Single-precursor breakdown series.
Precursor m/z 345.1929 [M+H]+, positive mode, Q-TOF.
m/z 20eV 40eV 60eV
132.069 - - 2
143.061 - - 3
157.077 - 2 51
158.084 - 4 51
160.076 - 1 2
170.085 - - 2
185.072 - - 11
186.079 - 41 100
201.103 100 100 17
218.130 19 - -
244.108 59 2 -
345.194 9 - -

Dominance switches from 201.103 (C12H13N2O+) to 186.079 (C11H10N2O+) across the collision energy range.
formula: C18H24N4O3
smiles: COc1cccc(C(NC(=O)NCC2CCCO2)c2nccn2C)c1
